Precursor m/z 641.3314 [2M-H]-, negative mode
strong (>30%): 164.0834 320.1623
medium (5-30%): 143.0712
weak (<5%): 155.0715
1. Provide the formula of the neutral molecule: C16H23N3O4
2. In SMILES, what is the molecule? Cn1nc(C(=O)NCC(C(=O)O)C2CCOCC2)cc1C1CC1
3. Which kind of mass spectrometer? Bruker timsTOF Pro 2
4. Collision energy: 60 eV
5. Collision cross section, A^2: 247.0
